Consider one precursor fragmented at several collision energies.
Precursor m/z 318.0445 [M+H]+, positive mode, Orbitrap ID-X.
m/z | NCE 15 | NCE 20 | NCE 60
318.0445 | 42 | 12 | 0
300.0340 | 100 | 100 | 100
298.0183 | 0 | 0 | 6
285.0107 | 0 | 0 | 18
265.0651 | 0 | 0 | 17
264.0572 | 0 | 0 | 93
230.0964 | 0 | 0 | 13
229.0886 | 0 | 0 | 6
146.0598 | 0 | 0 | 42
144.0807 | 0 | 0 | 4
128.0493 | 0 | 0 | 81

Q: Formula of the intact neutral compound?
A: C17H13Cl2NO
Q: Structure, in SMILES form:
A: OC(Cc1ccc2ccccc2n1)c1ccc(Cl)c(Cl)c1
